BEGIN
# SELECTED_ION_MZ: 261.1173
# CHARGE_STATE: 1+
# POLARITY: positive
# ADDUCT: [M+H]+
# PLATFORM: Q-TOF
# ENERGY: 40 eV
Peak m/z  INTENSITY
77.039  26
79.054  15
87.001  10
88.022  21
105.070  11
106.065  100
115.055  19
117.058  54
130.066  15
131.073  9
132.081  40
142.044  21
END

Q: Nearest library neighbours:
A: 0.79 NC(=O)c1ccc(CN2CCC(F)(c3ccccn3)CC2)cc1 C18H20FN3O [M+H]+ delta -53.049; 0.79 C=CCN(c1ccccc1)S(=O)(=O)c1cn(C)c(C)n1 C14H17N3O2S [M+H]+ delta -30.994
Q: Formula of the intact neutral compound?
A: C13H16N4S
Q: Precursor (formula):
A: C13H17N4S+
Q: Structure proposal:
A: n1sc(N2CC(Nc3ccccc3)C2)nc1CC
